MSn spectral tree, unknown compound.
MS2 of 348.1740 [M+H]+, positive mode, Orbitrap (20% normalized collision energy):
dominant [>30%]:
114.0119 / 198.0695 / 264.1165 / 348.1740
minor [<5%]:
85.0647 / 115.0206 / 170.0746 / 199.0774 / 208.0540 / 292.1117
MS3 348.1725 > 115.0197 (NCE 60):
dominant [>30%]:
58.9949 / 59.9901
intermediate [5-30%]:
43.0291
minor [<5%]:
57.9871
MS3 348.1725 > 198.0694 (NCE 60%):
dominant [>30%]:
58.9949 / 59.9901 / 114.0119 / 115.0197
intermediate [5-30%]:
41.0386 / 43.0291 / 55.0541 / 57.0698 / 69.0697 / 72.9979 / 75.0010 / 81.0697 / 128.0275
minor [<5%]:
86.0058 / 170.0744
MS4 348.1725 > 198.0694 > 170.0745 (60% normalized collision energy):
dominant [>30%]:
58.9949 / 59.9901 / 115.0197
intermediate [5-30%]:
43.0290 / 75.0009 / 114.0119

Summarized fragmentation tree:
C18H26N3O2S+ -(C15H21O2)-> C3H5N3S+
C18H26N3O2S+ -(C10H14O)-> C8H12N3OS+ -(CO)-> C7H12N3S+
Formula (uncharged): C18H25N3O2S. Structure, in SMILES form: CCCCC(=O)Nc1nnc(COc2ccc(C(C)(C)C)cc2)s1. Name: N-{5-[(4-tert-butylphenoxy)methyl]-1,3,4-thiadiazol-2-yl}pentanamide.
